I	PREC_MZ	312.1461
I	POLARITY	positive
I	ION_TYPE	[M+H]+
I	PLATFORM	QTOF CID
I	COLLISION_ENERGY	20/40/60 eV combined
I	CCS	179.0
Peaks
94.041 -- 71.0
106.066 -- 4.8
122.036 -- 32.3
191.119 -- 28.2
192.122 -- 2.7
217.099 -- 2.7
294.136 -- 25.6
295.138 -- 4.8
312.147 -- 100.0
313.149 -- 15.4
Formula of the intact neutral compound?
C16H17N5O2
Canonical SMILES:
Cc1cc(NC(=O)c2nccnc2N)ccc1N1CCCC1=O
Putative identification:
3-amino-N-[3-methyl-4-(2-oxopyrrolidin-1-yl)phenyl]pyrazine-2-carboxamide
